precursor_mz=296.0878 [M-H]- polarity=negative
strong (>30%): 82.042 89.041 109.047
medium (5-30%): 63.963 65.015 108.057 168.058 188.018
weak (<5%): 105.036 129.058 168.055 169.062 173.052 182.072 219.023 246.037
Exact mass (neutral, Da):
297.0947
Candidate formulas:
C14H20NO2PS (-0.5 ppm), C13H16FN3O2S (+1.2 ppm), C13H11N7O2 (-7.9 ppm); 34 CHNOPSFCl formulas within 10 ppm
So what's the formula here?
C13H16FN3O2S
Can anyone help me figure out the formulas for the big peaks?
109.047 C7H6F-; 108.057 C5H6N3-; 63.963 O2S-
Proposed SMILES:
Cc1ccc(F)c(S(=O)(=O)Nc2ccnn2C(C)C)c1
Which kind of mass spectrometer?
Bruker timsTOF Pro 2
Collision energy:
60 eV
CCS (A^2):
165.5
